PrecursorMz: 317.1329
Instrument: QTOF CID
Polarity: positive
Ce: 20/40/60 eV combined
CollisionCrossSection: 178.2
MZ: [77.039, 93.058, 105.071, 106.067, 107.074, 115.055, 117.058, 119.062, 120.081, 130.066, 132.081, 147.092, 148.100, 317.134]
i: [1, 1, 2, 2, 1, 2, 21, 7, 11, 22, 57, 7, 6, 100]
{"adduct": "[M+H]+", "neutral_mass": "316.1245", "precursor_ion": "C17H21N2O2S+", "fragments": "147.092 C9H11N2+; 132.081 C9H10N+; 130.066 C9H8N+; 120.081 C8H10N+; 117.058 C8H7N+", "formula": "C17H20N2O2S", "rdbe": "9", "groups": "sulfonamide; benzene ring; pyridine", "smiles": "CCc1cccc(S(=O)(=O)NC2CCc3ncccc3C2)c1"}
